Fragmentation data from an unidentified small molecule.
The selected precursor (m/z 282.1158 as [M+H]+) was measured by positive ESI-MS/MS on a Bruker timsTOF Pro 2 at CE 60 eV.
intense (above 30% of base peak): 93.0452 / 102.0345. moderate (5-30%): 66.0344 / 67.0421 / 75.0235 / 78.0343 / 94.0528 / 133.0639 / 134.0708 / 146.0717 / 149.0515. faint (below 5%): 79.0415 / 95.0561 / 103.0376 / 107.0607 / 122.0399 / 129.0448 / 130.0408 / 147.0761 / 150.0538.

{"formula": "C15H12FN5", "smiles": "c12ccccn1c(CCNc1ccc(C#N)cc1F)nn2"}
